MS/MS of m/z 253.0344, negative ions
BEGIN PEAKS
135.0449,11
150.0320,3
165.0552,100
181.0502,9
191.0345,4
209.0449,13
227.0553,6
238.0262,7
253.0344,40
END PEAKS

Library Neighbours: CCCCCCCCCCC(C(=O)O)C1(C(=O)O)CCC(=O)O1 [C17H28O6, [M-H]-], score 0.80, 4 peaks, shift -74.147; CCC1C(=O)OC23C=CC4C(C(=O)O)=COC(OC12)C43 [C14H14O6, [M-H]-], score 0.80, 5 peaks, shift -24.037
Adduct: [M-H]-
Formula: C11H10O7
Precursor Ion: C11H9O7-
Fragments: 209.0449 C10H9O5-, 191.0345 C10H7O4-, 181.0502 C9H9O4-, 165.0552 C9H9O3-, 135.0449 C8H7O2-
Rdbe: 7
Class: Benzenoids > Benzene and substituted derivatives > Benzoic acids and derivatives
Smiles: COc1c(C)c(O)c(C(=O)O)c2c1C(=O)OC2O
Name: (+/-)-strobide B
Instrument: Orbitrap ID-X
Collision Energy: NCE 20
